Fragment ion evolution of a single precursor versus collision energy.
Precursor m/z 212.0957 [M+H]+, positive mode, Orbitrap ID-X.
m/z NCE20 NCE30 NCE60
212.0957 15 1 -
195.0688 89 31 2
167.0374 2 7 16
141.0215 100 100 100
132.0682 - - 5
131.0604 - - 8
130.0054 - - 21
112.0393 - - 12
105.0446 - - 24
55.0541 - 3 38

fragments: 195.0688 C10H12ClN2+, 167.0374 C8H8ClN2+, 141.0215 C6H6ClN2+, 105.0446 C6H5N2+, 55.0541 C4H7+
formula: C10H14ClN3
class: Organonitrogen compounds / Amines
smiles: n1c(Cl)cccc1N1CCC(N)CC1
